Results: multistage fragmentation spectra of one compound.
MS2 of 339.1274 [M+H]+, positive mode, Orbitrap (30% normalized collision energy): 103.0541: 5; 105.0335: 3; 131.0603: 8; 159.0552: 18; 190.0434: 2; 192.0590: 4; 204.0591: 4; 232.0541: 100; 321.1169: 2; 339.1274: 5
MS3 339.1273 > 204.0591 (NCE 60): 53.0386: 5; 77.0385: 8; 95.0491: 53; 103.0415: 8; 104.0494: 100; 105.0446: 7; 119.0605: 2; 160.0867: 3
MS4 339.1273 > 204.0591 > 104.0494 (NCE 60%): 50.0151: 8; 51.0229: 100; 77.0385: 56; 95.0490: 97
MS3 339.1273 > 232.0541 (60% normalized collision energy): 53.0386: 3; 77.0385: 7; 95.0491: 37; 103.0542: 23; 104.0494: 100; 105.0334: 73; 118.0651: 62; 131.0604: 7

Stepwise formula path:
C18H19N4OS+ -(C8H9NO)-> C10H10N3S+ -(C3H4N2S)-> C7H6N+
C18H19N4OS+ -(C7H9N)-> C11H10N3OS+
1. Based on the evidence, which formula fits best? C18H18N4OS
2. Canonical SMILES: Cc1ccc(NC(=O)CSc2nnc(-c3ccccc3)n2C)cc1
